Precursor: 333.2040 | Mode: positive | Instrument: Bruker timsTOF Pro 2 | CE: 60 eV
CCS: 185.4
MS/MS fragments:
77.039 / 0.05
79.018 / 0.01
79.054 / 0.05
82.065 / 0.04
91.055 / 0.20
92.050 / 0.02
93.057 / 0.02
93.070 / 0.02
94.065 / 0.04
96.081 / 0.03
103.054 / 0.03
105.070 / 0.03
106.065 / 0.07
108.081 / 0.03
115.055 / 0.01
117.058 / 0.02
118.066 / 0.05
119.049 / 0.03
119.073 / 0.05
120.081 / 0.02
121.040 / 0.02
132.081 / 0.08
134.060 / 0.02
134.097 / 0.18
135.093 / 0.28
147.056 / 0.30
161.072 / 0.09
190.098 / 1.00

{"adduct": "[M+H]+", "formula": "C16H24N6O2", "smiles": "CC(C)(C)c1noc(CN2CCCC(c3cc(C(N)=O)[nH]n3)C2)n1"}
